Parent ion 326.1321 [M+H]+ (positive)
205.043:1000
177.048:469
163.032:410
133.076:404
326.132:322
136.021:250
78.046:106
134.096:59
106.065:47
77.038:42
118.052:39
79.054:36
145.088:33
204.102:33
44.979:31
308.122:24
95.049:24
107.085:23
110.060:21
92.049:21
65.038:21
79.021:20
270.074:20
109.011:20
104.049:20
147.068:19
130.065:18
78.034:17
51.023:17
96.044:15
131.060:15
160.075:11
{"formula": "C18H19N3OS", "diagnostic_ions": "77.038 = phenyl", "groups": "amide, thioether, benzene ring, imidazole", "smiles": "Cc1ccc2nc(SCC(=O)Nc3ccc(C)c(C)c3)[nH]c2c1", "instrument": "Orbitrap ID-X, MSn scans merged into one pseudo-MS2", "collision_energy": "stepped or merged NCE 20/30/40/60"}
